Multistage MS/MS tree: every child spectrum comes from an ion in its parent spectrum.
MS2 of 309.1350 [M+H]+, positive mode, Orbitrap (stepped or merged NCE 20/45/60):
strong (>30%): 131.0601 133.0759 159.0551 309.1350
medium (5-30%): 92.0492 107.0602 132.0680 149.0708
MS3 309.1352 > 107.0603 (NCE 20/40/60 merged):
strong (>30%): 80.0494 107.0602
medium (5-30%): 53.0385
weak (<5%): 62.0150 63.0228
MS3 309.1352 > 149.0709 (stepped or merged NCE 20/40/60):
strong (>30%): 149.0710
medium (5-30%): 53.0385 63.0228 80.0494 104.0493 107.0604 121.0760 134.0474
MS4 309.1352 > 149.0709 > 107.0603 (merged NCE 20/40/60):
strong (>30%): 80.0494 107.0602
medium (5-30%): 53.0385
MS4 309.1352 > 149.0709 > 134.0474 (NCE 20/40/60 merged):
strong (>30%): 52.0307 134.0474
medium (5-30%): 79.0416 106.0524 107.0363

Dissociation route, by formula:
C17H17N4O2+ -(C11H10N2O2)-> C6H7N2+
C17H17N4O2+ -(C9H8N2O)-> C8H9N2O+ -(C2H2O)-> C6H7N2+
C17H17N4O2+ -(C9H8N2O)-> C8H9N2O+ -(CH3)-> C7H6N2O+
Determine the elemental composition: C17H16N4O2
Enter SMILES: CC(=O)Nc1ccc(NC(=O)c2cccc3ncn(C)c23)cc1
